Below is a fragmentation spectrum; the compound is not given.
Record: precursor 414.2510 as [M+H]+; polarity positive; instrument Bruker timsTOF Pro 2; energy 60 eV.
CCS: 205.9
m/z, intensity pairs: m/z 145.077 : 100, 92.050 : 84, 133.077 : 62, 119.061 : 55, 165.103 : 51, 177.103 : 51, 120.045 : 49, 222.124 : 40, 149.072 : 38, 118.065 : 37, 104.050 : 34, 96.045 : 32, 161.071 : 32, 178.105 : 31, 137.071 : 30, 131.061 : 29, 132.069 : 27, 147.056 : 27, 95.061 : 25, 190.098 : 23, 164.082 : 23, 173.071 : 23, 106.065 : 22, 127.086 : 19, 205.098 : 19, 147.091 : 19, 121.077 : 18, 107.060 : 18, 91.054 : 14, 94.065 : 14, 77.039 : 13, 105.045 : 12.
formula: C22H31N5O3
smiles: COCCn1cc(C2C(CNC(=O)c3cncc(C)c3)CC(=O)N2C(C)(C)C)cn1
